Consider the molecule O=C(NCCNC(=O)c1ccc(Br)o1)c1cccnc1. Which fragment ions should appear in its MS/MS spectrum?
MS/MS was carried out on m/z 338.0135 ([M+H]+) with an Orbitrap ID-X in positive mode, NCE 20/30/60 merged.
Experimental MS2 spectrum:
- High (30-100%): 78.0335,106.0285,149.0709,172.9230,214.9815,215.9654,338.0135
- Mid (5-30%): 96.0440,148.0869,192.0768
- Low (0-5%): 44.0494,51.0227,108.0677,116.9331,320.0029
